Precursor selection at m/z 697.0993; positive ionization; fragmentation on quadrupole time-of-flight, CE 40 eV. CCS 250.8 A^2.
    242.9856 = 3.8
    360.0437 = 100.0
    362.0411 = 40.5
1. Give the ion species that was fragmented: [2M+Na]+
2. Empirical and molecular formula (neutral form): C16H16ClNO3S
3. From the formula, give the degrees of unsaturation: 9
4. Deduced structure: COc1cc(C)c(Cl)cc1S(=O)(=O)N1CCc2ccccc21
